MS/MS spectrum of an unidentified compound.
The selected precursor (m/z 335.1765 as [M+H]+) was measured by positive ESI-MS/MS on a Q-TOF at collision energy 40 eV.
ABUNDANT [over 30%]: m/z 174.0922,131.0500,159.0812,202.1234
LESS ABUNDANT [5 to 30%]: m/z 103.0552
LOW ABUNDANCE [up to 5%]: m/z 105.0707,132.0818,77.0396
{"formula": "C21H22N2O2", "smiles": "O=C1NCCN(C(=O)c2ccc(C3CCC3)cc2)C1c1ccccc1"}
